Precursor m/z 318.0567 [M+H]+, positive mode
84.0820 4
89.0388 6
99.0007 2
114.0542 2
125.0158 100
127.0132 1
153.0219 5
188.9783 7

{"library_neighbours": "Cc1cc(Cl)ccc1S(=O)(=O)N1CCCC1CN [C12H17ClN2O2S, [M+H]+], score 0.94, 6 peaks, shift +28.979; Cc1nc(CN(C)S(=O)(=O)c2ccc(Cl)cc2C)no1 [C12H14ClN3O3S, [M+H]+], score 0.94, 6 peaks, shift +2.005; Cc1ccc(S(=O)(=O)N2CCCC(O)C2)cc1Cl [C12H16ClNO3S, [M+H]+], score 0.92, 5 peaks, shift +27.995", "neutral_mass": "317.0489", "candidate_formulas": "C13H16ClNO4S (+1.8 ppm), C11H9F6NO3 (+2.4 ppm), C9H9F2N7O2S (-3.9 ppm), C9H9ClF5N5 (+8.7 ppm), C7H14F2N5O3PS (-9.1 ppm); 73 CHNOPSFCl formulas within 10 ppm", "formula": "C13H16ClNO4S", "precursor_ion": "C13H17ClNO4S+", "diagnostic_ions": "125.0158 = chlorobenzyl", "smiles": "Cc1cc(Cl)ccc1S(=O)(=O)N(CC(=O)O)CC1CC1", "instrument": "Bruker timsTOF Pro 2", "collision_energy": "40 eV", "ccs": "165.1"}
